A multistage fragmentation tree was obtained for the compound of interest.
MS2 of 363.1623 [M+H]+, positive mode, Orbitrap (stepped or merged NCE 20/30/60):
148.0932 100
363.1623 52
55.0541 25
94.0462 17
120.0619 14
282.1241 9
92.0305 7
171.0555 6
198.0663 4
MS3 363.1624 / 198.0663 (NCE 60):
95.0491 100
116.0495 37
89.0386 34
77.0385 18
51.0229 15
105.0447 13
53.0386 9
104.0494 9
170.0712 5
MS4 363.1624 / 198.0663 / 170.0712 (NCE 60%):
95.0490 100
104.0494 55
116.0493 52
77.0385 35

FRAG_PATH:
C18H21F2N4O2+, minus C7H13F2NO gives C11H8N3O+, minus CO gives C10H8N3+
formula: C18H20F2N4O2
smiles: O=C(NC1CCN(CC(F)F)CC1)c1cnc(Oc2ccccc2)cn1
name: N-[1-(2,2-difluoroethyl)piperidin-4-yl]-5-phenoxypyrazine-2-carboxamide
